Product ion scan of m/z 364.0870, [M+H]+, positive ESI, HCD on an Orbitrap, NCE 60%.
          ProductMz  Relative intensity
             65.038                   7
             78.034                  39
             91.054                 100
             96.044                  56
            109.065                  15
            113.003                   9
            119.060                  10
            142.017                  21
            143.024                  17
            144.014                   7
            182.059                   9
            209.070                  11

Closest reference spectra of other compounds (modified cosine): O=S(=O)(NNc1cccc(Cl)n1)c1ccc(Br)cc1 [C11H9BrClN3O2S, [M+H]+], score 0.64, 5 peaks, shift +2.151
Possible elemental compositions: C13H8F3N9O (-1.8 ppm), C18H13N5O2S (+2.0 ppm), C16H18N3O3PS (-2.5 ppm), C11H17ClF3N3O5 (-3.2 ppm); 58 CHNOPSFCl formulas within 5 ppm
Molecular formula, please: C18H13N5O2S
What's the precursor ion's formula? C18H14N5O2S+
